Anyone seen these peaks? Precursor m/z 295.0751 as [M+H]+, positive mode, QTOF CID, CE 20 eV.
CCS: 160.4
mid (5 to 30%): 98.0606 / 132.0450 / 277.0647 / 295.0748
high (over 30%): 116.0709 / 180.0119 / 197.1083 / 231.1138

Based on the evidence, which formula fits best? C13H14N2O4S
Translate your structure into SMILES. N1(S(=O)(=O)c2c[nH]c3ccccc23)CCC(C(=O)O)C1
